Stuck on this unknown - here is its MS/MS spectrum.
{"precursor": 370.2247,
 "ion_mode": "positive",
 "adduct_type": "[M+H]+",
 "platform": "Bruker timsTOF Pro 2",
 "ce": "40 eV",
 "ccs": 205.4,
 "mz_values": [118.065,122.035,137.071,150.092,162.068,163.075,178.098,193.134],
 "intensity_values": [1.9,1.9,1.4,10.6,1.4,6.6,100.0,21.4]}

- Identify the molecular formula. C20H27N5O2
- Any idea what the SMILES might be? COc1ccccc1N1CCN(C(=O)Nc2cnc(C(C)(C)C)nc2)CC1
